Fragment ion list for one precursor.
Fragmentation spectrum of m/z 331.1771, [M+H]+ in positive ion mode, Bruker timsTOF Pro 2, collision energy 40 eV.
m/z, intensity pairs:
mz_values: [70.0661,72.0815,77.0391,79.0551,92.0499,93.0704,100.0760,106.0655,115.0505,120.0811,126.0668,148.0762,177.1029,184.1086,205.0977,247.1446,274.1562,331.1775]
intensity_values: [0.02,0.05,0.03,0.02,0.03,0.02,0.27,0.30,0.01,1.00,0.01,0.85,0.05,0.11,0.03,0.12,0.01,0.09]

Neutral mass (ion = [M+H]+): 331.1771 - 1.0073 = 330.1698 Da.
Tolerance 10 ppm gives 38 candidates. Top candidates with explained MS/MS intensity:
C14H23FN4O4 -1.5 ppm, 91%
C17H22N4O3 +1.9 ppm, 97%
C11H23N8O2P +5.0 ppm, 97%
C10H19FN10O2 +6.6 ppm, 97%
C14H26N4O3S -8.3 ppm, 91%
Parsimony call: C17H22N4O3 (+1.9 ppm, RDBE 9) beats C11H23N8O2P, which covers the fragments equally but needs more heteroatom kinds.
Consistent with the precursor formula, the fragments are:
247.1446 C14H19N2O2+, loss of C3H4N2O
184.1086 C8H14N3O2+, loss of C9H9NO
148.0762 C9H10NO+, loss of C8H13N3O2
120.0811 C8H10N+, loss of C9H13N3O3
106.0655 C7H8N+, loss of C10H15N3O3
100.0760 C5H10NO+, loss of C12H13N3O2; methylene-morpholinium
72.0815 C4H10N+, loss of C13H13N3O3
Likely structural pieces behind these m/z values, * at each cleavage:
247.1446 *C1CN(C(=O)CCc2cncc(C)c2)CC(C)O1
184.1086 *N1CC(C)OC(c2nc(C)no2)C1
148.0762 *C(=O)CCc1cncc(C)c1
120.0811 *CCc1cncc(C)c1
The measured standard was 1-[(2R,6R)-2-methyl-6-(3-methyl-1,2,4-oxadiazol-5-yl)morpholin-4-yl]-3-(5-methylpyridin-3-yl)propan-1-one (C17H22N4O3), SMILES Cc1cncc(CCC(=O)N2CC(C)OC(c3nc(C)no3)C2)c1.
